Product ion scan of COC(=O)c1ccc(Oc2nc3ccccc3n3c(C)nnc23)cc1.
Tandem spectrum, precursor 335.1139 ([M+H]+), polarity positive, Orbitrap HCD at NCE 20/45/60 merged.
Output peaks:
mzs = [206.0712, 207.0790, 234.0663, 235.0739, 250.0972, 262.0609, 303.0876, 335.1136]
intensities = [10, 18, 5, 17, 7, 25, 5, 100]
